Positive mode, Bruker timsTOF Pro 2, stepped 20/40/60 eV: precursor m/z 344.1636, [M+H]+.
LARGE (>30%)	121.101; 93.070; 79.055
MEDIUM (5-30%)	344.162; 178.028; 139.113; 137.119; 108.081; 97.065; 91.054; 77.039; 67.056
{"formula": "C15H25N3O4S", "smiles": "CCOC1CC(NS(=O)(=O)c2c(N)noc2C)C12CCCCC2"}
